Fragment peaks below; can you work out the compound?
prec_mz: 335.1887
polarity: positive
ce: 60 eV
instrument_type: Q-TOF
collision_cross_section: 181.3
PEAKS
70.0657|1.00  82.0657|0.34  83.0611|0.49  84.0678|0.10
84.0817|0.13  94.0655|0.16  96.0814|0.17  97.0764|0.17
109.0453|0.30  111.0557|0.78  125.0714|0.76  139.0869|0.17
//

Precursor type [M+H]+; M(neutral) = 335.1887 - 1.0073 = 334.1814 Da.
Mass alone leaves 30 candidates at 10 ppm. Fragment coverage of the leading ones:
C14H24F2N4O3 -0.7 ppm, 95%
C17H23FN4O2 +2.8 ppm, 95%
C10H20F2N10O +7.4 ppm, 95%
Fragment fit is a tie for C17H23FN4O2 and C14H24F2N4O3. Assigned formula C17H23FN4O2 (+2.8 ppm, RDBE 8).
Proposed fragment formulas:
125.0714 C6H9N2O+, loss of C11H15FN2O
111.0557 C5H7N2O+, loss of C12H17FN2O
83.0611 C4H7N2+, loss of C13H17FN2O2
82.0657 C5H8N+, loss of C12H16FN3O2
70.0657 C4H8N+, loss of C13H16FN3O2
Final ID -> C1(=O)NC2CN(CC(=O)N(C)Cc3ccccc3F)CCC2N1C | C17H23FN4O2
